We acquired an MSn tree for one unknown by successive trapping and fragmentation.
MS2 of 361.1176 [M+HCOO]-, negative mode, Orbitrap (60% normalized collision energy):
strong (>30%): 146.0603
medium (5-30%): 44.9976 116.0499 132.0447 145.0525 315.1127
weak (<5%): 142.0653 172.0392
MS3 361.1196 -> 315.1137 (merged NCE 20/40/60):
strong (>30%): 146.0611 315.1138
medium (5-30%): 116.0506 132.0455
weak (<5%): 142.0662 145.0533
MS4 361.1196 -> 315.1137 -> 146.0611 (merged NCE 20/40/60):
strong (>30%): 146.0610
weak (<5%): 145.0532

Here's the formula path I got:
C21H17N2O4- -(CH2O2)-> C20H15N2O2- -(C11H7NO)-> C9H8NO-
1. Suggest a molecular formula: C20H16N2O2
2. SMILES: Cc1ccc2onc(CC(=O)Nc3ccc4ccccc4c3)c2c1
